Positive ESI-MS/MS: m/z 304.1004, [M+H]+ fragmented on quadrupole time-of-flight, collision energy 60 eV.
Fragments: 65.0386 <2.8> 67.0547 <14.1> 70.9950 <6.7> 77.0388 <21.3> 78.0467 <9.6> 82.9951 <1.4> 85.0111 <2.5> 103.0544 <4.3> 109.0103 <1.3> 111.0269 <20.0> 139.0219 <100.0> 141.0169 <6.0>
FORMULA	C16H17NO3S
SMILES	Cc1cc(C)c(C(=O)NCC(C(=O)O)c2ccccc2)s1
